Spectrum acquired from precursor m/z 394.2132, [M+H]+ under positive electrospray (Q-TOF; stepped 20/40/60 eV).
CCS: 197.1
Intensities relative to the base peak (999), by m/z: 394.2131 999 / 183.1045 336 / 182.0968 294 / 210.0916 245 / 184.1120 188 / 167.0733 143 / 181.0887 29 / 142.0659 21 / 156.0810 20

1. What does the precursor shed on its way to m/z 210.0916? C9H16N2O2
2. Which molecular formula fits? C23H27N3O3
3. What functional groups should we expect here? amide, carbamate, benzene ring, pyridine, piperidine
4. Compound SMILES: Cc1ccc2nc(C3CC3)cc(C(=O)N3CCC(C4(C)COC(=O)N4)CC3)c2c1
